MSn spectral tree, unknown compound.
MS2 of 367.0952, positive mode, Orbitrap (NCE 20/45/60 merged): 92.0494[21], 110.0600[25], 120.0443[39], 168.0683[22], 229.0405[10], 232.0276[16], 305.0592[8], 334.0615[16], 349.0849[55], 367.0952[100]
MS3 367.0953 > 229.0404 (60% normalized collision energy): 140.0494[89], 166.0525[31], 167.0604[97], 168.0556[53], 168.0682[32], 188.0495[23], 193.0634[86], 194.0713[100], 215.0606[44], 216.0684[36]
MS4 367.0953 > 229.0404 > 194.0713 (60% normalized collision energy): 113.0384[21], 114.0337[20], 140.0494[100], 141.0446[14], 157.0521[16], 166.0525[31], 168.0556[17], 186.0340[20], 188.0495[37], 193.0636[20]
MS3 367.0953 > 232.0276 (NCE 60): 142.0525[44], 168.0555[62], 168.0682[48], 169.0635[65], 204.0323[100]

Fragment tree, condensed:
C19H16ClN4O2+ -(C8H9NO)-> C11H7ClN3O+
{"adduct": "[M+H]+", "formula": "C19H15ClN4O2", "smiles": "COc1c(Cl)cc2c([nH]c3cnccc32)c1NC(=O)c1cccnc1C"}
